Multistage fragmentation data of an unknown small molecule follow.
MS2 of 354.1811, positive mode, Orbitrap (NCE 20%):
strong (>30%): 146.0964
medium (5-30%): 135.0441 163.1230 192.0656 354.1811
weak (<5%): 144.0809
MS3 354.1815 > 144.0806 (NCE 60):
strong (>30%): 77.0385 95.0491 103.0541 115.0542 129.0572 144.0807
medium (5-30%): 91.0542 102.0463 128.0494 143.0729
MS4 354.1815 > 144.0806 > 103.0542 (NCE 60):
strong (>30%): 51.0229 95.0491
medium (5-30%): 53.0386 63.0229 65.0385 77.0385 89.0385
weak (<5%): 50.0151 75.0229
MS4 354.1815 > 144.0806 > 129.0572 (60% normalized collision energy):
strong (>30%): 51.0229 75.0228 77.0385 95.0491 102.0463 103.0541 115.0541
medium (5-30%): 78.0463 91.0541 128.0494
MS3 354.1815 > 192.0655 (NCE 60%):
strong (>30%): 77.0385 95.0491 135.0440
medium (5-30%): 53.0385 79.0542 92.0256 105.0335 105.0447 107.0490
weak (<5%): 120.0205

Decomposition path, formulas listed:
C20H24N3O3+ -(C10H14N2O3)-> C10H10N+ -(C2H3N)-> C8H7+
C20H24N3O3+ -(C10H14N2O3)-> C10H10N+ -(CH3)-> C9H7N+
C20H24N3O3+ -(C10H14N2)-> C10H10NO3+
Question: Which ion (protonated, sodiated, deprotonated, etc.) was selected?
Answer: [M+H]+
Question: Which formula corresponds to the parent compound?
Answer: C20H23N3O3
Question: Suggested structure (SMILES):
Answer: COc1ccccc1C(=O)NCC(=O)NC1CN(C)Cc2ccccc21
